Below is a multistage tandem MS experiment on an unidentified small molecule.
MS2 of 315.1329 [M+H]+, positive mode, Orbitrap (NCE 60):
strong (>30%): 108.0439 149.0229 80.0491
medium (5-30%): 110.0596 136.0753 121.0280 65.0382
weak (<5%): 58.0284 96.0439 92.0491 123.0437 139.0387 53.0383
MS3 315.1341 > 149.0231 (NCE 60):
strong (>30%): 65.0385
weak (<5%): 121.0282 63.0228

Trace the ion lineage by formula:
C17H19N2O4+ -(C9H14N2O)-> C8H5O3+
Empirical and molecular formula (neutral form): C17H18N2O4. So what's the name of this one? N-[(2-ETHOXYPYRIDIN-3-YL)METHYL]-N-METHYL-2H-1,3-BENZODIOXOLE-5-CARBOXAMIDE. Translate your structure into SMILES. CCOc1ncccc1CN(C)C(=O)c1ccc2c(c1)OCO2.
